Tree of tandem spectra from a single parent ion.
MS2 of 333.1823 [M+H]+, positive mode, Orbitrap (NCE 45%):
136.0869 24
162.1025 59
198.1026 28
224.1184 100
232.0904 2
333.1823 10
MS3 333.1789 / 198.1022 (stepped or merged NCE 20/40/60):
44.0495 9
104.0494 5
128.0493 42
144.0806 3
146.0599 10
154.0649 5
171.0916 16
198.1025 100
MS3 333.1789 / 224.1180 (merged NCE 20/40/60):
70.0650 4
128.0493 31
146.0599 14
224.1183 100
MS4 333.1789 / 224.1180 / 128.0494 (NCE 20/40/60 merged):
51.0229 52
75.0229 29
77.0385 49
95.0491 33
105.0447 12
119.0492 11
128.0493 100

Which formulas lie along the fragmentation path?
C19H21N6+, minus C7H9N3 gives C12H12N3+
C19H21N6+, minus C5H7N3 gives C14H14N3+
- Formula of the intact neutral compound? C19H20N6
- Give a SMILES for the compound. Cc1nccc(N2CCN(c3cc(-c4ccccc4)ncn3)CC2)n1
